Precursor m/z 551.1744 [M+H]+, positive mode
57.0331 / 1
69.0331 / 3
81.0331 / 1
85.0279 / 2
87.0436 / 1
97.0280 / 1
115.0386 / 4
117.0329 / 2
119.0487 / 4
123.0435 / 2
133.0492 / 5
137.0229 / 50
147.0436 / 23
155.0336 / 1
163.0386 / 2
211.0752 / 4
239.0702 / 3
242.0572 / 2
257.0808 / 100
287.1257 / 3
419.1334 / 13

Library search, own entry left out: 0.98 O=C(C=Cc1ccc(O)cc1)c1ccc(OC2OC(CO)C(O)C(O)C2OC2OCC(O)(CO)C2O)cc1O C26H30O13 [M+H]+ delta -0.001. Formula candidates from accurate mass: C29H28F2N4OS2 (-0.2 ppm), C25H31ClF4N2O3S (-1.6 ppm), C26H30O13 (-2.8 ppm), C21H24F6N8OS (-4.9 ppm); 321 CHNOPSFCl formulas within 5 ppm. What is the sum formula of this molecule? C26H30O13. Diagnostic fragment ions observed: 147.0436 = coumaroyl acylium. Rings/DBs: 12. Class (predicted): Phenylpropanoids and polyketides / Flavonoids. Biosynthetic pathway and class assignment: Shikimates and Phenylpropanoids / Flavonoids. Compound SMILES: O=C(C=Cc1ccc(OC2OC(CO)C(O)C(O)C2OC2OCC(O)(CO)C2O)cc1)c1ccc(O)cc1O. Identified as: Isoliquiritin apioside. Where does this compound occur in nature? Glycyrrhiza uralensis, Glycyrrhiza inflata, Glycyrrhiza glabra, Glycyrrhiza aspera. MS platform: Orbitrap ID-X. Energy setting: merged NCE 15/20/60.
